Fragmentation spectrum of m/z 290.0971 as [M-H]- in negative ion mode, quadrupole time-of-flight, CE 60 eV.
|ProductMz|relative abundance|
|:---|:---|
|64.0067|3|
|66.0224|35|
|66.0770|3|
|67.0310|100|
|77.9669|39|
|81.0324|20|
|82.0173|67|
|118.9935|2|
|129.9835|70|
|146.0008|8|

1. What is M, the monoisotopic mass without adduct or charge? 291.1041
2. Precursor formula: C14H16N3O2S-
3. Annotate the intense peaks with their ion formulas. 129.9835 C3H2N2O2S-; 77.9669 NO2S-; 67.0310 C3H3N2-; 66.0224 C3H2N2-
4. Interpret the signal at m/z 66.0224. C3H2N2-
5. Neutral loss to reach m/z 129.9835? C11H14N
6. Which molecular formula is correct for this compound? C14H17N3O2S
7. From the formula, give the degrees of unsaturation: 8
8. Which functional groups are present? sulfonamide; benzene ring; pyrazole
9. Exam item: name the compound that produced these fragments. N-(5,7-dimethyl-2,3-dihydro-1H-inden-1-yl)-1H-pyrazole-4-sulfonamide
10. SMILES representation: Cc1cc(C)c2c(c1)CCC2NS(=O)(=O)c1cn[nH]c1
